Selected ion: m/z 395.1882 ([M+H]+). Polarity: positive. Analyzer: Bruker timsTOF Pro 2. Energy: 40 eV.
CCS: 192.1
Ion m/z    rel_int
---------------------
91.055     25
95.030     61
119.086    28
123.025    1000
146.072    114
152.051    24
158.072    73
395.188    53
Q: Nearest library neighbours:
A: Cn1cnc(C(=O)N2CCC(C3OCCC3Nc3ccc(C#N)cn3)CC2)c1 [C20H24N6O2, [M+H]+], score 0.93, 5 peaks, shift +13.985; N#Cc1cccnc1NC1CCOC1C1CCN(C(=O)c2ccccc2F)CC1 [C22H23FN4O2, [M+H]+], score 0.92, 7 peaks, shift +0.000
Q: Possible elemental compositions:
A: C22H23FN4O2 (+1.1 ppm), C14H27F5N4OS (-4.2 ppm), C22H26N4OS (-4.6 ppm); 100 CHNOPSFCl formulas within 10 ppm
Q: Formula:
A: C22H23FN4O2
Q: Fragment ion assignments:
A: 146.072 C8H8N3+; 123.025 C7H4FO+; 95.030 C6H4F+
Q: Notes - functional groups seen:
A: amide; nitrile; benzene ring; pyridine; piperidine; aryl fluoride
Q: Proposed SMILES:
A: c1ccc(F)c(C(=O)N2CCC(C3OCCC3Nc3ccc(C#N)cn3)CC2)c1
